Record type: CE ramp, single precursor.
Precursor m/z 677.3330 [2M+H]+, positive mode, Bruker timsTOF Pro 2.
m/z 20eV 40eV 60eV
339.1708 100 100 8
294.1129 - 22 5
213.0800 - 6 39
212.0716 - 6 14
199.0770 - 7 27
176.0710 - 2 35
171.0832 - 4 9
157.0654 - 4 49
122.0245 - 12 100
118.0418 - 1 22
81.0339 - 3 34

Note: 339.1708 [C20H23N2O3+] is the top peak at low CE, replaced by 122.0245 [C6H4NO2+] once the energy is high.
1. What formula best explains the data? C20H22N2O3
2. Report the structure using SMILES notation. CN(C)Cc1ccc(C(=O)N(Cc2ccco2)Cc2ccco2)cc1
